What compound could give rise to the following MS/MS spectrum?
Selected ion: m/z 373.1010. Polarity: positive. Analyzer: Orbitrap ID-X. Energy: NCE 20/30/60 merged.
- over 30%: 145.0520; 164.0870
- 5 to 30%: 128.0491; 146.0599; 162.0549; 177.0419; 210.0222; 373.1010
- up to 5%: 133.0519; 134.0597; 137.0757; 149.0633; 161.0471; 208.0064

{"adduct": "[M+H]+", "formula": "C19H17FN2O3S", "smiles": "Cc1cc(F)cc2c1CN(S(=O)(=O)c1ccc3[nH]c(=O)ccc3c1)CC2", "name": "6-[(6-fluoro-8-methyl-1,2,3,4-tetrahydroisoquinolin-2-yl)sulfonyl]-1,2-dihydroquinolin-2-one"}
